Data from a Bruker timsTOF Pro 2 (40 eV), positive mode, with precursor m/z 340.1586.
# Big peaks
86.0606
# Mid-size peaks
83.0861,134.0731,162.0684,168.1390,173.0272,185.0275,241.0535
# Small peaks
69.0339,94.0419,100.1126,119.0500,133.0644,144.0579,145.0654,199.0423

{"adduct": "[M+H]+", "formula": "C17H25NO4S", "smiles": "CS(=O)(=O)c1ccc(OCCCC(=O)NC2CCCCC2)cc1"}
